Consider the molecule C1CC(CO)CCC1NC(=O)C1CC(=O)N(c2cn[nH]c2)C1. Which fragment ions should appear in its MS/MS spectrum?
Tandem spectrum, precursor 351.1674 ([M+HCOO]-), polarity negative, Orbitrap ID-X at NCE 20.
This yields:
Peak: 305.1613 / 0.384
Peak: 210.1129 / 0.100
Peak: 94.0406 / 0.373
Peak: 44.9977 / 1.000
